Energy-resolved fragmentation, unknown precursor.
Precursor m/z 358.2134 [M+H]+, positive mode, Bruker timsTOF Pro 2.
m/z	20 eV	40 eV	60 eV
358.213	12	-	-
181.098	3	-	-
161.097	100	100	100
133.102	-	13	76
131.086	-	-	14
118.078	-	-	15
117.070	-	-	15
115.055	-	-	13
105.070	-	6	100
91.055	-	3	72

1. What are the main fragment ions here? 161.097 C11H13O+, 133.102 C10H13+, 131.086 C10H11+, 118.078 C9H10+, 117.070 C9H9+, 115.055 C9H7+
2. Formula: C20H27N3O3
3. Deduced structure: C1CC(NC(=O)c2cccc(C(C)(C)C)c2)(c2nc(CC)no2)CCO1
